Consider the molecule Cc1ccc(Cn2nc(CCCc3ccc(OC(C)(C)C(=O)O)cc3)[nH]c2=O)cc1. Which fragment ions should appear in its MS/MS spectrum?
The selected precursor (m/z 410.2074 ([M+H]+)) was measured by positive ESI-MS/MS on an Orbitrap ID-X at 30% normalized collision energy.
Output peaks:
strong (>30%): 105.070 [C8H9+]
medium (5-30%): 145.101 [C11H13+] 232.108 [C12H14N3O2+] 272.140 [C15H18N3O2+] 324.171 [C19H22N3O2+]
weak (<5%): 220.108 [C11H14N3O2+] 364.201 [C22H26N3O2+]
